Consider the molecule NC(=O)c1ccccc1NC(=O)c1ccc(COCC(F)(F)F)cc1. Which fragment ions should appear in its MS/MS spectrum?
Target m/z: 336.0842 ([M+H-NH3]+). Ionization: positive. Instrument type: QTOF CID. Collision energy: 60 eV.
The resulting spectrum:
ProductMz	int	label
78.047	7	C6H6+
89.039	100	C7H5+
90.034	12	C6H4N+
91.054	6	C7H7+
106.041	6	C7H6O+
118.041	6	C8H6O+
189.053	12	C9H8F3O+
217.047	14	C10H8F3O2+
Ion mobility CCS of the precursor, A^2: 176.6
